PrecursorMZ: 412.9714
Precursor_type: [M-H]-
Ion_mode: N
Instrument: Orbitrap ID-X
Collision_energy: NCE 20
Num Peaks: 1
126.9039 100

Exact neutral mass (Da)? 413.9787. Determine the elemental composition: C16H15IO3S. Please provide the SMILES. COc1ccc(CC(=O)O)cc1SCc1ccccc1I.
